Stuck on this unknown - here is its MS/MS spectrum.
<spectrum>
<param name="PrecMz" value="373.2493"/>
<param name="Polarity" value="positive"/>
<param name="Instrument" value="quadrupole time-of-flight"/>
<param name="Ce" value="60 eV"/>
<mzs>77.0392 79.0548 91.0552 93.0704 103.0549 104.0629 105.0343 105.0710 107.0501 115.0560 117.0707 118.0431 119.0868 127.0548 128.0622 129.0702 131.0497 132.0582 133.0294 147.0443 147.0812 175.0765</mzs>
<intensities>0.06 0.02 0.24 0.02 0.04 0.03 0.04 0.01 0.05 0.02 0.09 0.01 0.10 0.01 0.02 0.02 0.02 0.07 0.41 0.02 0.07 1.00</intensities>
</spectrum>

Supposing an [M+H]+ ion, M works out to 373.2493 - 1.0073 = 372.2420 Da.
Within 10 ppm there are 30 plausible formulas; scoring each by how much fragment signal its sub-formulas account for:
C15H32N8OS +0.1 ppm, 95%
C22H32N2O3 +2.0 ppm, 97%
C17H33ClN6O +4.3 ppm, 86%
C18H28N8O +9.2 ppm, 39%
C19H34ClFN4 -9.6 ppm, 71%
With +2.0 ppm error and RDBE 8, C22H32N2O3 fits the fragments better than the alternatives.
Assign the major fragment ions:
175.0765 C11H11O2+, loss of C11H22N2O
133.0294 C8H5O2+, loss of C14H28N2O
119.0868 C9H11+, loss of C13H22N2O3
117.0707 C9H9+, loss of C13H24N2O3
91.0552 C7H7+, loss of C15H26N2O3; benzyl/tropylium
Matched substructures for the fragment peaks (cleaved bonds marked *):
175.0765 *C(=O)c1ccc2c(c1)CC(C)(C)O2
Output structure CC1CN(C(=O)C(C)(C)C)CC(C)N1C(=O)c1ccc2c(c1)CC(C)(C)O2, formula C22H32N2O3.
